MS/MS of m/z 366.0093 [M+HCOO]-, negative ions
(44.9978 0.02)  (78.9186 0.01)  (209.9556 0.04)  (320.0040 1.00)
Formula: C13H12BrN3O2
Neutral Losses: CH2O2 (formic acid from the adduct) to 320.0040
Rdbe: 9
Smiles: COc1ncc(C(=O)NCc2cccc(Br)c2)cn1
Name: N-[(3-BROMOPHENYL)METHYL]-2-METHOXYPYRIMIDINE-5-CARBOXAMIDE
Instrument: Orbitrap ID-X
Collision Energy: 20% (normalized)
